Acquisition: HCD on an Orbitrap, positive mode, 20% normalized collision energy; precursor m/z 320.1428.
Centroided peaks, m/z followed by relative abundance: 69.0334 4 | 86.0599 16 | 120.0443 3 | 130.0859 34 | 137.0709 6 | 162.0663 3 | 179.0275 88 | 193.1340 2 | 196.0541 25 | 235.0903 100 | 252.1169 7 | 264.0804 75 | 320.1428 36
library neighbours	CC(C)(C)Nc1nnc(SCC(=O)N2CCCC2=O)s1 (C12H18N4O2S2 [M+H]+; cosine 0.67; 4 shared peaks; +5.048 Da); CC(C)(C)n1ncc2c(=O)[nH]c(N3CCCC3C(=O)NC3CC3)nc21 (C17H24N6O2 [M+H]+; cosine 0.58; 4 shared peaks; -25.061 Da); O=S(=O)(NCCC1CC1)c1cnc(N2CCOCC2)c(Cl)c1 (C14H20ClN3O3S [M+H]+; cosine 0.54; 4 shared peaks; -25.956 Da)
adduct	[M+H]+
candidate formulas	C16H21N3O2S (+0.2 ppm), C13H25ClF3NS (+2.2 ppm), C13H19F6NO (-4.9 ppm); 22 CHNOPSFCl formulas within 5 ppm
formula	C16H21N3O2S
fragments	264.0804 C12H14N3O2S+, 235.0903 C12H15N2OS+, 179.0275 C8H7N2OS+
neutral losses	C4H8 (butene) to 264.0804
smiles	CC(C)(C)NC(=O)c1ccc(NC(=S)NC(=O)C2CC2)cc1
name	N-tert-butyl-4-{[(cyclopropylcarbonyl)carbamothioyl]amino}benzamide
